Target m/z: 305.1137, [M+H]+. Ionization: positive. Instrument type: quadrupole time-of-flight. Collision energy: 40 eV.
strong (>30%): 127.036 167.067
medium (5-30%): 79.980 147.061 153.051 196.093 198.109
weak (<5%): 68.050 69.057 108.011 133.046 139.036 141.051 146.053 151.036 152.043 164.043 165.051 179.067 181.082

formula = C13H18F2N2O2S
smiles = c1cc(F)c(C2CCCN(S(=O)(=O)NCC)C2)cc1F
